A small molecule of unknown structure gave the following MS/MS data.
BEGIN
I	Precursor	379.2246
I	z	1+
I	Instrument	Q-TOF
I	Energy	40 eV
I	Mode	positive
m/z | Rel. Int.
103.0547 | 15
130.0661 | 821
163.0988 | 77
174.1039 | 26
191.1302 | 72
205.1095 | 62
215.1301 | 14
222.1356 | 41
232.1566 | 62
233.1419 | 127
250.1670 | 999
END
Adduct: [M+H]+
Formula: C21H26N6O
Smiles: CNC(=O)c1nc(C)c(C)c(N2CCC(NCc3cccc4[nH]ccc34)C2)n1
